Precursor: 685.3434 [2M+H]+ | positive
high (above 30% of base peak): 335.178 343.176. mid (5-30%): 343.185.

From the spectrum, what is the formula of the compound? C18H22N4O3. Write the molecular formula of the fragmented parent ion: C36H45N8O6+. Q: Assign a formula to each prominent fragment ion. 343.176 C18H23N4O3+. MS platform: Bruker timsTOF Pro 2. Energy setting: 40 eV. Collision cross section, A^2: 238.0.
